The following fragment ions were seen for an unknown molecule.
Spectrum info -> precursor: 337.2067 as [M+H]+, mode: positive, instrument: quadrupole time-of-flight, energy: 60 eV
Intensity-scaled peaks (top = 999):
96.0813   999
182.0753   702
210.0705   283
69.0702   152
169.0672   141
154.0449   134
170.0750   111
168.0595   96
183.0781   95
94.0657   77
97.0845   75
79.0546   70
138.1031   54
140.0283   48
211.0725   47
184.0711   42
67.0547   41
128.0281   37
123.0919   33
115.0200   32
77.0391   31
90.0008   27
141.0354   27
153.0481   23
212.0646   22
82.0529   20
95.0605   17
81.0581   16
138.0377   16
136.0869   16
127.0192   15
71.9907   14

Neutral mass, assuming [M+H]+: 337.2067 - 1.0073 = 336.1994 Da.
Of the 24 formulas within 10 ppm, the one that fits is C17H28N4OS (+3.1 ppm, RDBE 6).
Main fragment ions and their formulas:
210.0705 C9H12N3OS+, loss of C8H17N
182.0753 C8H12N3S+, loss of C9H17NO
170.0750 C7H12N3S+, loss of C10H17NO
169.0672 C9H13OS+, loss of C8H16N4
168.0595 C7H10N3S+, loss of C10H19NO
154.0449 C6H8N3S+, loss of C11H21NO
96.0813 C6H10N+, loss of C11H19N3OS
94.0657 C6H8N+, loss of C11H21N3OS
69.0702 C5H9+, loss of C12H20N4OS
These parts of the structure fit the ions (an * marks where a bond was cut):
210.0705 *C(=O)CSc1nnc2n1CCCCC2
182.0753 *CSc1nnc2n1CCCCC2
170.0750 *Sc1nnc2n1CCCCC2
168.0595 *Sc1nnc2n1CCCCC2
Match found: C17H28N4OS / O=C(CSc1nnc2n1CCCCC2)NC1CCCCCCC1
